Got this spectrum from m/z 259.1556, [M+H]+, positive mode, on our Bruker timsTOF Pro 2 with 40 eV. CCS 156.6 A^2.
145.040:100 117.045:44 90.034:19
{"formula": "C14H18N4O", "smiles": "CC1CN(C)CCN1C(=O)c1cccc2cn[nH]c12"}
